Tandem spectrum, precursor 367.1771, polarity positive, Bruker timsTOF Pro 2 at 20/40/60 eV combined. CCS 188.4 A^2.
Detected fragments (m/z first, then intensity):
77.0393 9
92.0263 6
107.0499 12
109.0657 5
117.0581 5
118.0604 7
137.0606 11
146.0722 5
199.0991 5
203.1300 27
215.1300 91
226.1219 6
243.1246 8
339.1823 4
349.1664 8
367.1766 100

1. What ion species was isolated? [M+H]+
2. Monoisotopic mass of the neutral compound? 366.1692
3. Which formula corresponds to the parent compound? C20H22N4O3
4. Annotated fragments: 215.1300 C12H15N4+; 203.1300 C11H15N4+; 137.0606 C8H9O2+; 107.0499 C7H7O+; 77.0393 C6H5+
5. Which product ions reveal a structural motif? 77.0393 = phenyl
6. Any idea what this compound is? 2-(3-methoxyphenoxy)-N-{2-[3-(propan-2-yl)-1H-1,2,4-triazol-5-yl]phenyl}acetamide
7. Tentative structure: COc1cccc(OCC(=O)Nc2ccccc2-c2nc(C(C)C)n[nH]2)c1
